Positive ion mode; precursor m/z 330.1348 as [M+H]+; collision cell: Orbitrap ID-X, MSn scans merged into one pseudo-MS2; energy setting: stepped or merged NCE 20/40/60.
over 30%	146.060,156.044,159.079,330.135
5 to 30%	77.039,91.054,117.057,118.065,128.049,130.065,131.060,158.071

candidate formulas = C19H15N5O (-0.4 ppm), C13H22F3NO3S (+0.8 ppm), C16H16FN5O2 (-3.9 ppm), C16H21F2NO2S (+4.3 ppm), C8H18ClF2N9O (-4.8 ppm); 22 CHNOPSFCl formulas within 5 ppm
formula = C19H15N5O
fragments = 159.079 C9H9N3+; 158.071 C9H8N3+; 156.044 C10H6NO+; 130.065 C9H8N+; 128.049 C9H6N+; 77.039 C6H5+
diagnostic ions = 77.039 = phenyl
smiles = n1ccn(-c2cc(CNC(=O)c3cncc4ccccc34)ccn2)c1
